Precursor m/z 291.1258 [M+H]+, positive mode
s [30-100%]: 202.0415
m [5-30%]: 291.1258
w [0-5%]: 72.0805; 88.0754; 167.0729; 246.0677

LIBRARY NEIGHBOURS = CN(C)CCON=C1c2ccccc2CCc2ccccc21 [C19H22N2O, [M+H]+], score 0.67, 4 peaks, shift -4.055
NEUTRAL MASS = 290.1186
FORMULA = C16H19ClN2O
PRECURSOR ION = C16H20ClN2O+
CLASS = Benzenoids > Benzene and substituted derivatives > Benzylethers
SMILES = c1cc(Cl)ccc1C(OCCN(C)C)c1ccccn1
NAME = carbinoxamine
INSTRUMENT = Orbitrap ID-X
COLLISION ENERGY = NCE 15%
